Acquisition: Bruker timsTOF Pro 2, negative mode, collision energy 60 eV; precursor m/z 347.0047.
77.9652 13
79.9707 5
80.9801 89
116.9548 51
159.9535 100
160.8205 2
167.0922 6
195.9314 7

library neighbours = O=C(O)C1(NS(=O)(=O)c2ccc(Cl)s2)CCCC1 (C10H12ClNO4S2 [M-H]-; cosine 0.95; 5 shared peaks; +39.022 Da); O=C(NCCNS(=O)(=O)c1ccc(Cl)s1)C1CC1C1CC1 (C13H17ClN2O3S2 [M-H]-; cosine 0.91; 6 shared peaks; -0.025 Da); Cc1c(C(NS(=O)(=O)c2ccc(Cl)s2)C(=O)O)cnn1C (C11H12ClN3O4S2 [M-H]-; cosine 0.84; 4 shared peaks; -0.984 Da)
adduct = [M-H]-
formula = C11H13ClN4O3S2
fragments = 195.9314 C4H3ClNO2S2-, 167.0922 C7H11N4O-, 159.9535 C4H2NO2S2-, 80.9801 C4HS-, 77.9652 NO2S-
rdbe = 7
smiles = O=c1nc(C2CCN(S(=O)(=O)c3ccc(Cl)s3)CC2)[nH][nH]1
